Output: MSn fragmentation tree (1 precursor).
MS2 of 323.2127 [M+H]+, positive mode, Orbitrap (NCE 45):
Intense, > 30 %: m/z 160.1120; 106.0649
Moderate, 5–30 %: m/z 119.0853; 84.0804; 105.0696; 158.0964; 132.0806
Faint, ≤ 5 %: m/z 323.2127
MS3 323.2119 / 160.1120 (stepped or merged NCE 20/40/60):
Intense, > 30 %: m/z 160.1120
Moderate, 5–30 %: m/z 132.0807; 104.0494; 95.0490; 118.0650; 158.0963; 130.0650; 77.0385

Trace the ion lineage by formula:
C21H27N2O+, minus C10H13NO gives C11H14N+
Q: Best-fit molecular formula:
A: C21H26N2O
Q: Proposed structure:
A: C1(CNC(=O)CCc2ccccc2C)CCCN1c1ccccc1
